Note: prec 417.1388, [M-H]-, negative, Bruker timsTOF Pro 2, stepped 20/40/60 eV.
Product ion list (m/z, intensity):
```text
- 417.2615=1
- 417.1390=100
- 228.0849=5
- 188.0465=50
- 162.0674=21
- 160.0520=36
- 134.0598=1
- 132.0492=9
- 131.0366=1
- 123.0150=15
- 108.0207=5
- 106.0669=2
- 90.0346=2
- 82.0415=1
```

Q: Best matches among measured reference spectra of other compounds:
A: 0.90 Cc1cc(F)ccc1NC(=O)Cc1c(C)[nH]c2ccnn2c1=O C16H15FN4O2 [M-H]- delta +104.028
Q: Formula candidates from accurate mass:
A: C23H22N4O2S (-0.6 ppm), C14H31ClN4O4S2 (-3.5 ppm), C14H29F2N4O2PS2 (+5.5 ppm); 188 CHNOPSFCl formulas within 10 ppm
Q: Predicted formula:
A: C23H22N4O2S
Q: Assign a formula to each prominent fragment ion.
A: 228.0849 C14H14NS-, 188.0465 C9H6N3O2-, 162.0674 C8H8N3O-, 160.0520 C8H6N3O-, 123.0150 C6H5NS-
Q: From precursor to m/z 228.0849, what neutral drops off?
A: C9H7N3O2
Q: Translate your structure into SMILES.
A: Cc1ccc(Sc2ccc(NC(=O)Cc3c(C)[nH]c4ccnn4c3=O)cc2)c(C)c1
